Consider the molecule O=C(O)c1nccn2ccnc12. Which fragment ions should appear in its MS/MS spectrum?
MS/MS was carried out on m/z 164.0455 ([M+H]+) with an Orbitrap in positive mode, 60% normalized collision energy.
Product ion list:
120.055 : 1.000 [C6H6N3+], 93.044 : 0.629, 66.034 : 0.495, 42.034 : 0.226, 97.039 : 0.159, 52.018 : 0.143, 67.029 : 0.047
